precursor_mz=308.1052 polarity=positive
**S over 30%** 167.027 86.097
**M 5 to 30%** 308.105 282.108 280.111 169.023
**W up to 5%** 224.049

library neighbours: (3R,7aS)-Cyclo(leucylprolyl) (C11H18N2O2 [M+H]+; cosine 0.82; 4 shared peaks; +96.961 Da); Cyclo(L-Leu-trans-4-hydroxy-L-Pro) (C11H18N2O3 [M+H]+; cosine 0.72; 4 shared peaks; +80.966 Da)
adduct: [M+H-NH3]+
neutral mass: 324.1241
formula: C16H21ClN2O3
rdbe: 7
smiles: CCCCN(CC(N)=O)C(=O)C1CCOc2ccc(Cl)cc21
instrument: Bruker timsTOF Pro 2
collision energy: 20 eV
ccs: 168.1
